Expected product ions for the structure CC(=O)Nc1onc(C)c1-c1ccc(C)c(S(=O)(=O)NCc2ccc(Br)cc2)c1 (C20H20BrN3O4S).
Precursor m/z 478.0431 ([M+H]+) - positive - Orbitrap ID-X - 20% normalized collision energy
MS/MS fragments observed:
s (> 30 %):
168.9647 / 189.1022 / 419.0053 / 436.0319
m (5–30 %):
145.0885 / 162.0912 / 188.0943 / 435.0365
